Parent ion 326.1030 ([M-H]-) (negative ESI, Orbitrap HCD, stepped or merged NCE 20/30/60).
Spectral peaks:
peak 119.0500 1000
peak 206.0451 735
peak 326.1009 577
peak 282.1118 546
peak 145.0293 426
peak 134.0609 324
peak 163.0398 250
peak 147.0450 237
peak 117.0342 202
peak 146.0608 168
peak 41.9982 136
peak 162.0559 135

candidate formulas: C18H17NO5 (-1.2 ppm), C14H13F4N5 (-1.3 ppm), C10H19ClFN5O4 (-2.1 ppm); 27 CHNOPSFCl formulas within 5 ppm
formula: C18H17NO5
class: Amino acids, peptides, and analogues
smiles: O=C(C=Cc1ccc(O)cc1)NC(Cc1ccc(O)cc1)C(=O)O
name: (2S)-3-(4-hydroxyphenyl)-2-[3-(4-hydroxyphenyl)prop-2-enamido]propanoic acid
reported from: Theobroma cacao, Allium atroviolaceum
